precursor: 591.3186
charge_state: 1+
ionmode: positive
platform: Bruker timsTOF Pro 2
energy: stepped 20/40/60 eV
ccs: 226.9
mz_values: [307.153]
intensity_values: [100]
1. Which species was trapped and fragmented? [2M+Na]+
2. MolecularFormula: C16H20N4O
